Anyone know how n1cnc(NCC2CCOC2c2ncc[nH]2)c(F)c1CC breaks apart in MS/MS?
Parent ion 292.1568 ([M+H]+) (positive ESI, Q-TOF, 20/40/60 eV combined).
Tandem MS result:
       Peak        Mass INTENSITY %
===================================
          1     81.0457           4
          2     82.0534           5
          3    106.0531           8
          4    107.0608           8
          5    108.0688          19
          6    109.0764          13
          7    119.0611           9
          8    121.0767          27
          9    125.0518           5
         10    133.0765           4
         11    139.0549           8
         12    139.0872         100
         13    142.0783           5
         14    151.0873          12
         15    154.0782          52
         16    292.1574          64
